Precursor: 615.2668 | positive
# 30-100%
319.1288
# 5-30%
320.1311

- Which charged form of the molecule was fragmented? [2M+Na]+
- Deduce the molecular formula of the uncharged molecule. C15H16N6O
- Top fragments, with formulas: 319.1288 C15H16N6NaO+
- Instrument: Bruker timsTOF Pro 2
- Energy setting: 20 eV
- CCS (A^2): 229.7
